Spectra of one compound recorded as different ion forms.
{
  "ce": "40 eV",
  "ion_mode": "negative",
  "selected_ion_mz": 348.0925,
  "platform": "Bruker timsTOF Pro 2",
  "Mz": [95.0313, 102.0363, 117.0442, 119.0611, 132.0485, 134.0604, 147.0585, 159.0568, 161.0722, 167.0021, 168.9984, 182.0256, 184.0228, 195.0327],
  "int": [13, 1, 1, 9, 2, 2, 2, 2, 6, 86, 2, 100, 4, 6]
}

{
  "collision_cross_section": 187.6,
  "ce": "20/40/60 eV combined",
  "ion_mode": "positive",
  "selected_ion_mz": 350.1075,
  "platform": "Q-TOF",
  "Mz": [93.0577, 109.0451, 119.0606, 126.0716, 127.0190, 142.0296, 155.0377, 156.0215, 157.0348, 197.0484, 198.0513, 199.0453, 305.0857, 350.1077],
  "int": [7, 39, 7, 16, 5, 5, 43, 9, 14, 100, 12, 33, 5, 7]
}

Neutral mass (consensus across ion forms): 349.0998 from 348.0925 as [M-H]-; 349.1002 from 350.1075 as [M+H]+
Q: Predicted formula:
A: C17H17ClFN3O2
Q: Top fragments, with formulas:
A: from the [M-H]- precursor, 195.0327 C9H8ClN2O-; 167.0021 C7H4ClN2O-; 161.0722 C9H9N2O-; 119.0611 C7H7N2-; 95.0313 C6H4F-
Q: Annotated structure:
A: CC(=O)Nc1ccc(NCC(=O)NCc2ccccc2F)c(Cl)c1
